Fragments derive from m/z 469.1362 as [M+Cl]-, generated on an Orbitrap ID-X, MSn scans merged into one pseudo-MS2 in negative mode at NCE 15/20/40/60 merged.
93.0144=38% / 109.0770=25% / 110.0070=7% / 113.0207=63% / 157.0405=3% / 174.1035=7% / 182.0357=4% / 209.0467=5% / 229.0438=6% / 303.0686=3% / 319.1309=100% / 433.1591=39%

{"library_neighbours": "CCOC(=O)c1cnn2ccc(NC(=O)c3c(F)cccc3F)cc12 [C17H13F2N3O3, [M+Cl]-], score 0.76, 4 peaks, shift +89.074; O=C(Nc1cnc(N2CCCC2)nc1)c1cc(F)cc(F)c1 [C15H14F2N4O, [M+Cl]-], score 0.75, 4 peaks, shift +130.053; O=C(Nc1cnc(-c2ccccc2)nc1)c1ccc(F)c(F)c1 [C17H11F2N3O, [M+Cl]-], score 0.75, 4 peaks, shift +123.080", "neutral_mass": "434.1667", "formula": "C23H20F2N6O", "fragments": "433.1591 C23H19F2N6O-; 319.1309 C17H15N6O-; 303.0686 C17H8FN4O-; 209.0467 C11H5N4O-; 113.0207 C6H3F2-; 109.0770 C6H9N2-; 93.0144 C6H2F-", "neutral_losses": "ClH (hydrogen chloride) to 433.1591", "rdbe": "16", "groups": "amide; aniline nitrogen; benzene ring; pyrazole; aryl fluoride", "smiles": "Cc1nn(-c2ccc(Nc3ccc(NC(=O)c4c(F)cccc4F)cc3)nn2)c(C)c1C"}
